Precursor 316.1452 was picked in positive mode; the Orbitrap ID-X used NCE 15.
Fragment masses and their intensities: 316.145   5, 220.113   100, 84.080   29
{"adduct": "[M+H]+", "formula": "C17H18FN3O2", "fragments": "220.113 C13H15FNO+, 84.080 C5H10N+", "smiles": "c1cncc(OC2CCCN(C(=O)Cc3ccc(F)cc3)C2)n1"}
